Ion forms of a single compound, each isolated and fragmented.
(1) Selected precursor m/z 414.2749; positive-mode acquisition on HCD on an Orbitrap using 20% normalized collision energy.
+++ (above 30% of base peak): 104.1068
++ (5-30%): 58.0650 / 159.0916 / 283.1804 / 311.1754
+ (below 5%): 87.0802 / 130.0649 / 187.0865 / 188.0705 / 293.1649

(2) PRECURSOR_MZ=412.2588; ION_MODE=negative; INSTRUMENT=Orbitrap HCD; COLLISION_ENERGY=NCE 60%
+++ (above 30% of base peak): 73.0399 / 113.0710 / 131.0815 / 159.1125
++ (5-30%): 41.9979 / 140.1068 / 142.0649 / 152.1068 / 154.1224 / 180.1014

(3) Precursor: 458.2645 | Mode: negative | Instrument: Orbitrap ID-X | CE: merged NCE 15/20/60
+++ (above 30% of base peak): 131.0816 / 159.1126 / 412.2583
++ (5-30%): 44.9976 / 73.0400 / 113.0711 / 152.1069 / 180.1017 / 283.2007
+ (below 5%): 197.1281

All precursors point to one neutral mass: 413.2676 from 414.2749 as [M+H]+; 413.2661 from 412.2588 as [M-H]-; 413.2663 from 458.2645 as [M+HCOO]-.
formula	C24H35N3O3
fragments	from the [M+HCOO]- precursor, 412.2583 C24H34N3O3-, 283.2007 C15H27N2O3-, 180.1017 C10H14NO2-, 159.1126 C7H15N2O2-, 152.1069 C9H14NO-
smiles	CCOCCCNC(=O)C(Cc1c[nH]c2ccccc12)NC(=O)C1CCC(C)CC1
name	N-(3-ETHOXYPROPYL)-3-(1H-INDOL-3-YL)-2-[(4-METHYLCYCLOHEXYL)FORMAMIDO]PROPANAMIDE
